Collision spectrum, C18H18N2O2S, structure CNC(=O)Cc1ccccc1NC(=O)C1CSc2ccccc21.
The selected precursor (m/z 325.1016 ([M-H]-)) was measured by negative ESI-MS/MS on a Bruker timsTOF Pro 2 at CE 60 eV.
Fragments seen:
peak 106.066 / 15 C7H8N-
peak 132.046 / 12 C8H6NO-
peak 133.012 / 37 C8H5S-
peak 135.027 / 100 C8H7S-
peak 149.007 / 9 C8H5OS-
Ion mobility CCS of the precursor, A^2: 187.8
